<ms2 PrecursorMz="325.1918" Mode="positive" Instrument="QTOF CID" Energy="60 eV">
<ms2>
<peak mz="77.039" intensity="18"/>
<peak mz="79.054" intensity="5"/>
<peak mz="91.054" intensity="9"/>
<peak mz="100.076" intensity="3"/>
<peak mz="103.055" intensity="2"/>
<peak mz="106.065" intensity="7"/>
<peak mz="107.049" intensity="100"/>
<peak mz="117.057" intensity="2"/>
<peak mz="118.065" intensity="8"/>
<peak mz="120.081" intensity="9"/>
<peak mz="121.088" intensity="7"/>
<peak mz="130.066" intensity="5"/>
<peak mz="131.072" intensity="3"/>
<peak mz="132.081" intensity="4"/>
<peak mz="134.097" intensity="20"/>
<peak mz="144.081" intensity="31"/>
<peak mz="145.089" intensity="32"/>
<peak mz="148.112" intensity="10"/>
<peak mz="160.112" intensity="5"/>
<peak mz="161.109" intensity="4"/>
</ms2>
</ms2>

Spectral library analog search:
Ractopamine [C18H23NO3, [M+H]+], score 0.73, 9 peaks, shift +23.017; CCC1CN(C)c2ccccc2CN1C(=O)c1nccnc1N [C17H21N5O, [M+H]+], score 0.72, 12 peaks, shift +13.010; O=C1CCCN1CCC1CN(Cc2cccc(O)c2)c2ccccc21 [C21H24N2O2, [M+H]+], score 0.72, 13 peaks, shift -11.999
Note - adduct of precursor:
[M+H]+
Which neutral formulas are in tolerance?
C17H25FN2O3 (-1.2 ppm), C20H24N2O2 (+2.3 ppm), C17H28N2O2S (-8.1 ppm), C14H29ClN2O4 (+9.1 ppm); 27 CHNOPSFCl formulas within 10 ppm
Top-ranked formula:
C20H24N2O2
Calculated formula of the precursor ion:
C20H25N2O2+
Label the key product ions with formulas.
145.089 C10H11N+; 144.081 C10H10N+; 107.049 C7H7O+
Diagnostic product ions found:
107.049 = hydroxybenzyl, 91.054 = benzyl/tropylium, 77.039 = phenyl
2D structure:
CC1CN(C)c2ccccc2CN1C(=O)CCc1ccc(O)cc1
